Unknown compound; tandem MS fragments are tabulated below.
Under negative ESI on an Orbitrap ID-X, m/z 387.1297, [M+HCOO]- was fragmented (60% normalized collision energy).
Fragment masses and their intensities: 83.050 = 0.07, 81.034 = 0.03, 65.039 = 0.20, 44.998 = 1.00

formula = C16H22O8
smiles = CC(=O)OC(C)C(C=CC(O)C(O)C1CC=CC(=O)O1)OC(C)=O
